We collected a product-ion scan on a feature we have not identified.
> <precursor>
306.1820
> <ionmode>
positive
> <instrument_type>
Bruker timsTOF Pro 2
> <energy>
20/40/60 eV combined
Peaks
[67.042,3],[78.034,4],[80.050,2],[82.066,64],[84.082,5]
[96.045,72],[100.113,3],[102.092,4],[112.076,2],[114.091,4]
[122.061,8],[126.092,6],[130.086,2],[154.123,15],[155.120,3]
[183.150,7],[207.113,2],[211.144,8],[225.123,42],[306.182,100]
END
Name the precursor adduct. [M+H]+. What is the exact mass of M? 305.1739. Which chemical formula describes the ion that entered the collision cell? C16H24N3O3+. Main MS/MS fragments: 225.123 C11H17N2O3+, 154.123 C9H16NO+, 122.061 C7H8NO+, 96.045 C5H6NO+, 82.066 C5H8N+. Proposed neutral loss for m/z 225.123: C5H7N. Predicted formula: C16H23N3O3. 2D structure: CC1CN(C(=O)C(C)Oc2cccnc2)CC2(CCNC2)O1. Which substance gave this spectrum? 1-{7-methyl-6-oxa-2,9-diazaspiro[4.5]decan-9-yl}-2-(pyridin-3-yloxy)propan-1-one.
